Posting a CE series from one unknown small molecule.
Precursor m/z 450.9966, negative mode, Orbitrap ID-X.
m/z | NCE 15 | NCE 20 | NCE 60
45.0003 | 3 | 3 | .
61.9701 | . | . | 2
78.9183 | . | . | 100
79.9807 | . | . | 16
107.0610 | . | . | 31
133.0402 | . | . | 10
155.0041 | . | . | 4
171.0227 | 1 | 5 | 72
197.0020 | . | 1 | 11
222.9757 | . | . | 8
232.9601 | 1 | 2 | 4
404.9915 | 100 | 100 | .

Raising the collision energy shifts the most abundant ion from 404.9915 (C17H14BrN2O3S-) to 78.9183 (Br-).
By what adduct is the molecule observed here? [M+HCOO]-
Fragment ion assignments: 404.9915 C17H14BrN2O3S-; 197.0020 C7H5N2O3S-; 171.0227 C6H7N2O2S-; 79.9807 H2NO2S-; 78.9183 Br-
What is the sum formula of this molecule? C17H15BrN2O3S
Candidate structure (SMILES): NS(=O)(=O)c1cccc(NC(=O)C2C3Cc4c(Br)cccc4C32)c1
